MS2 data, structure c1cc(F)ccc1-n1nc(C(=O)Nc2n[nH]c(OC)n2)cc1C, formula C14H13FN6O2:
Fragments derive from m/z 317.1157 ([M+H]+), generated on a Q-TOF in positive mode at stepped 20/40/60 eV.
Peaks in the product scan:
203.063 : 1.00, 160.044 : 0.22, 134.041 : 0.08, 148.057 : 0.04, 317.117 : 0.04, 107.030 : 0.04, 133.033 : 0.02
